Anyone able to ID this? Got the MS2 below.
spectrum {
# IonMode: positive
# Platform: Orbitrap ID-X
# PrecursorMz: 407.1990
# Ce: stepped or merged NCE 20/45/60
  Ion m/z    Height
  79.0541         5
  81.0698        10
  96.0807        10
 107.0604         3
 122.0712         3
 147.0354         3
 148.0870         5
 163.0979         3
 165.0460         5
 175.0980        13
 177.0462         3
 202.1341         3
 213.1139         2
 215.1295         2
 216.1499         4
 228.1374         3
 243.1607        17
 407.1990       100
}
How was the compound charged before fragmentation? [M+H]+. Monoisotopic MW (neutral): 406.1917. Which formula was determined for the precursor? C22H24FN6O+. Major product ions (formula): 243.1607 C14H19N4+, 216.1499 C13H18N3+, 175.0980 C9H11N4+, 165.0460 C8H6FN2O+, 148.0870 C8H10N3+, 96.0807 C6H10N+, 81.0698 C6H9+, 79.0541 C6H7+. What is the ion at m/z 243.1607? C14H19N4+. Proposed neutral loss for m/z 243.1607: C8H5FN2O. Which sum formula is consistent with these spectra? C22H23FN6O. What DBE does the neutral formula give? 14. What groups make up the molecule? aniline nitrogen, benzene ring, piperidine, pyrazole, pyrimidine, aryl fluoride. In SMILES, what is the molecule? Cc1cc(N2CCC(Cn3cnc4cc(F)ccc4c3=O)CC2)n2nc(C)cc2n1.
